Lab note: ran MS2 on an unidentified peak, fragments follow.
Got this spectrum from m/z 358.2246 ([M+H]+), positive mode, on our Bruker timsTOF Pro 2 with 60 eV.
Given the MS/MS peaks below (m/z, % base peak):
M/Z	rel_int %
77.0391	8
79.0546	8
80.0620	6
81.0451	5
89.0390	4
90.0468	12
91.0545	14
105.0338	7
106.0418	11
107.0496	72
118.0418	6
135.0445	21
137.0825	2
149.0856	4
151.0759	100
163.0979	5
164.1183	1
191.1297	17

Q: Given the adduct [M+H]+, what is the neutral mass? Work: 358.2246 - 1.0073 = 357.2173 Da.
10 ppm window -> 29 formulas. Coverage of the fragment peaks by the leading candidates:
C16H28FN5O3 -0.8 ppm, 100%
C19H27N5O2 +2.4 ppm, 99%
C14H28ClN9 +4.8 ppm, 100%
Tie-break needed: C19H27N5O2 = C14H28ClN9 on fragment coverage. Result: C19H27N5O2 (+2.4 ppm, RDBE 9).
Diagnostic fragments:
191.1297 C10H15N4+, loss of C9H13NO2
151.0759 C9H11O2+, loss of C10H17N5
135.0445 C8H7O2+, loss of C11H21N5
107.0496 C7H7O+, loss of C12H21N5O; hydroxybenzyl
106.0418 C5H4N3+, loss of C14H24N2O2
91.0545 C7H7+, loss of C12H21N5O2; benzyl/tropylium
90.0468 C7H6+, loss of C12H22N5O2
Formula C19H27N5O2 - structure CNc1cc(N2CCCC2CNCc2ccc(OC)c(OC)c2)ncn1.
